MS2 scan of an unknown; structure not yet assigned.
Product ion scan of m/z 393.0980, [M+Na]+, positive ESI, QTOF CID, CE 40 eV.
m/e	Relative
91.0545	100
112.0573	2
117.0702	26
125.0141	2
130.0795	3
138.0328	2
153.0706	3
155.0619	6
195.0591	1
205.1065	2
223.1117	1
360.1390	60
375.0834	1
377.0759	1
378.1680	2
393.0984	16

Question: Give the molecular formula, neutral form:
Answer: C20H19ClN2O3
Question: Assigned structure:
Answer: O=c1ccc(-c2ccccc2)nn1CC(O)COCc1ccccc1Cl
